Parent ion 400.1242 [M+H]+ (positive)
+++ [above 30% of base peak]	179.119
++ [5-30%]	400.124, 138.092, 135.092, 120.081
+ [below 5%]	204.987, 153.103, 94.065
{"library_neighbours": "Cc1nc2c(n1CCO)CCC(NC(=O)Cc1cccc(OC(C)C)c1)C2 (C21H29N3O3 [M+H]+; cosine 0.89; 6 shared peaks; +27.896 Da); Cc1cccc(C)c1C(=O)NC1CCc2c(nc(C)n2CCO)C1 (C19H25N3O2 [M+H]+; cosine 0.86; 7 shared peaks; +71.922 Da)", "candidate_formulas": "C18H20ClF2N3O3 (+2.0 ppm), C12H19F2N5O8 (-8.1 ppm), C17H28Cl2FNO2S (-8.2 ppm); 158 CHNOPSFCl formulas within 10 ppm", "formula": "C18H20ClF2N3O3", "fragments": "204.987 C8H4ClF2O2+; 135.092 C8H11N2+; 120.081 C8H10N+", "smiles": "Cc1nc2c(n1CCO)CCC(NC(=O)c1cc(Cl)ccc1OC(F)F)C2", "instrument": "Bruker timsTOF Pro 2", "collision_energy": "40 eV", "ccs": "189.3"}
